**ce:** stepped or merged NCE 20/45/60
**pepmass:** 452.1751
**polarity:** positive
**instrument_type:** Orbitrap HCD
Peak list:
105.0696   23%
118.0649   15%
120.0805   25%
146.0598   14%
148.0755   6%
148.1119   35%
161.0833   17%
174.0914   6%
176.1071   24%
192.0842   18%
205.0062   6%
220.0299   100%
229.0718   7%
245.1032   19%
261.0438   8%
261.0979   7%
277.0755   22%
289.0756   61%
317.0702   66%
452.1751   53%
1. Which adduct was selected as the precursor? [M+H]+
2. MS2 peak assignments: 317.0702 C14H13N4O3S+; 289.0756 C13H13N4O2S+; 277.0755 C12H13N4O2S+; 245.1032 C12H13N4O2+; 176.1071 C11H14NO+; 148.1119 C10H14N+; 120.0805 C8H10N+; 105.0696 C8H9+
3. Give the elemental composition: C23H25N5O3S
4. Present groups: amide; methoxy; thioether; benzene ring; pyrimidine
5. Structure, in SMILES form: CCN(C(=O)CSc1nc2cc(OC)c(OC)cc2c2nc(C)nn12)c1cccc(C)c1
